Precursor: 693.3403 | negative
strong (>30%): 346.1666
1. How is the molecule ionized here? [2M-H]-
2. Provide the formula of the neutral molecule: C20H21N5O
3. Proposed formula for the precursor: C40H41N10O2-
4. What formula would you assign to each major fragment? 346.1666 C20H20N5O-
5. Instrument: Bruker timsTOF Pro 2
6. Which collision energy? 20 eV
7. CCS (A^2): 265.5
